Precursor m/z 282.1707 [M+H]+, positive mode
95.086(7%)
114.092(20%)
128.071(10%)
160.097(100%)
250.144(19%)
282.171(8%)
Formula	C15H23NO4
Fragments	250.144 C14H20NO3+; 160.097 C7H14NO3+; 128.071 C6H10NO2+; 114.092 C6H12NO+; 95.086 C7H11+
Name	1-[2-(cyclohex-1-en-1-yl)acetyl]-2-(methoxymethyl)pyrrolidine-2-carboxylic acid
Smiles	COCC1(C(=O)O)CCCN1C(=O)CC1=CCCCC1
Instrument	Bruker timsTOF Pro 2
Collision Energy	20 eV
Ccs	164.3
